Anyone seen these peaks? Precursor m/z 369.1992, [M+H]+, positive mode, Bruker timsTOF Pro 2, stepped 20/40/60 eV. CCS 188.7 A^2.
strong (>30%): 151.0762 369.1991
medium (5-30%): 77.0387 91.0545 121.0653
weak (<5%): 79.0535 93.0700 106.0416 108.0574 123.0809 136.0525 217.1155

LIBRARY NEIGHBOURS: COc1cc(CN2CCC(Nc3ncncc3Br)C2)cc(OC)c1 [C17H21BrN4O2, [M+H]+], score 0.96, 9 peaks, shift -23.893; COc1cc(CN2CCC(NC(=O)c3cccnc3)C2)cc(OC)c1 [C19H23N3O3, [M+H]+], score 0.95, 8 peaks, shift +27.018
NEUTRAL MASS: 368.1911
FORMULA: C19H26F2N2O3
FRAGMENTS: 121.0653 C8H9O+, 108.0574 C7H8O+, 91.0545 C7H7+, 77.0387 C6H5+
GROUPS: amide; methoxy; tertiary amine; benzene ring; pyrrolidine
SMILES: COc1cc(CN2CCC(NC(=O)C3CCC(F)(F)C3)C2)cc(OC)c1
